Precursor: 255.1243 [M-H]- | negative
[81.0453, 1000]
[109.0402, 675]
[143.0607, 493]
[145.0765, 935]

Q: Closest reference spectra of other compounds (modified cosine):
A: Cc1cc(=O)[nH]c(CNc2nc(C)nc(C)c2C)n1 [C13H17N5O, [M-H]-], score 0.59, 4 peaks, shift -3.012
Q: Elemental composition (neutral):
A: C14H16N4O
Q: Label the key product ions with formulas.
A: 145.0765 C9H9N2-; 143.0607 C9H7N2-; 109.0402 C5H5N2O-; 81.0453 C4H5N2-
Q: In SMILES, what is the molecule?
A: Cc1[nH]ncc1C(=O)N1CCCC1c1cccnc1
Q: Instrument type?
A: Orbitrap ID-X
Q: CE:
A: NCE 60
